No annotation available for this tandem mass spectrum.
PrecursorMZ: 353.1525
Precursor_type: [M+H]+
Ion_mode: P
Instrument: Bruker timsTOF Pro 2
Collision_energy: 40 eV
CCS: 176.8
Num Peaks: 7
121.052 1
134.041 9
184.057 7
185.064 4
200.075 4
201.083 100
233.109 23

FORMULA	C18H17FN6O
SMILES	COC1CC(c2nnc3cnccn23)N(Cc2cc(F)ccc2C#N)C1
